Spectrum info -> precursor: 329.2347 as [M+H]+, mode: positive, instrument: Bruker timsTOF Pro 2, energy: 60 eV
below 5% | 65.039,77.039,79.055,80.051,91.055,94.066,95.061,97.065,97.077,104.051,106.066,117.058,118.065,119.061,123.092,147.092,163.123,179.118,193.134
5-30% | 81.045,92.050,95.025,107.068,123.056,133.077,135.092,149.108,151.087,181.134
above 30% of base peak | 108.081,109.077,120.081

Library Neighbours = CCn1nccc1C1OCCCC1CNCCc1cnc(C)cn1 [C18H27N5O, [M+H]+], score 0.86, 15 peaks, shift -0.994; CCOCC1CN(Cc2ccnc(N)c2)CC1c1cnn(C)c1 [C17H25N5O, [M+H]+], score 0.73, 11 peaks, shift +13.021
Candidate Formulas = C18H33ClN2O (-2.2 ppm), C11H30ClFN8 (+2.5 ppm), C19H28N4O (+3.4 ppm), C14H28F4N4 (+7.4 ppm); 13 CHNOPSFCl formulas within 10 ppm
Formula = C19H28N4O
Fragments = 151.087 C8H11N2O+; 149.108 C9H13N2+; 123.056 C6H7N2O+; 120.081 C8H10N+; 109.077 C6H9N2+; 108.081 C7H10N+; 92.050 C6H6N+; 81.045 C4H5N2+
Groups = secondary amine, pyridine, pyrazole
Smiles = CCn1nccc1C1OCCCC1CNCCc1ccc(C)cn1
